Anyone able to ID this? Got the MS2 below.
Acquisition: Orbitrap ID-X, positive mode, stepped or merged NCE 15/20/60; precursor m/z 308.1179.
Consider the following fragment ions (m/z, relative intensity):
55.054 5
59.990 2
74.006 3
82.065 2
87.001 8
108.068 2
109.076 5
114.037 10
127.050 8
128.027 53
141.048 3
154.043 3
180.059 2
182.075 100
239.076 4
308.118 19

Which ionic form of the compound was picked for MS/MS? [M+H]+
MONOISOTOPIC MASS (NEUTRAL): 307.1103
What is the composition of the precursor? C13H18N5O2S+
Identify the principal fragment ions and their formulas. 182.075 C8H12N3S+; 128.027 C4H6N3S+; 127.050 C5H7N2O2+; 87.001 C2H3N2S+; 55.054 C4H7+
Assign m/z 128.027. C4H6N3S+
The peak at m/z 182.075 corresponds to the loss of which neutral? C5H6N2O2
Candidate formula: C13H17N5O2S
RDBE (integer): 8
Groups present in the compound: methoxy, aniline nitrogen, piperidine, pyrimidine
Structure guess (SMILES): COc1cnc(OC2CCN(c3nc(C)ns3)CC2)nc1
